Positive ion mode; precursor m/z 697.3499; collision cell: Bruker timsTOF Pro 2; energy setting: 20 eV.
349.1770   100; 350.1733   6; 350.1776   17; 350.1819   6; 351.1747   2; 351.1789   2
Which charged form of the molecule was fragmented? [2M+H]+. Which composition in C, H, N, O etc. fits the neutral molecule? C19H20N6O. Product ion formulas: 349.1770 C19H21N6O+. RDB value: 13.
